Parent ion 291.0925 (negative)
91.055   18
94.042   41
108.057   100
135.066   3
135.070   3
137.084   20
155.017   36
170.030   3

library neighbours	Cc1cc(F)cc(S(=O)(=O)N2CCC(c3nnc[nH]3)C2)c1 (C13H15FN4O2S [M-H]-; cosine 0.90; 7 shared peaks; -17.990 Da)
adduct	[M-H]-
candidate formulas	C13H22ClO3P (+0.9 ppm), C21H12N2 (-0.9 ppm), C13H16N4O2S (+1.3 ppm), C10H15ClF2N6 (-5.8 ppm), C9H16N4O7 (-7.3 ppm); 40 CHNOPSFCl formulas within 10 ppm
formula	C13H16N4O2S
fragments	155.017 C7H7O2S-, 137.084 C6H9N4-, 108.057 C5H6N3-, 94.042 C4H4N3-, 91.055 C7H7-
smiles	Cc1ccc(S(=O)(=O)N2CCC(c3nnc[nH]3)C2)cc1
name	3-[1-(4-methylbenzenesulfonyl)pyrrolidin-3-yl]-4H-1,2,4-triazole
instrument	Bruker timsTOF Pro 2
collision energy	40 eV
ccs	170.4
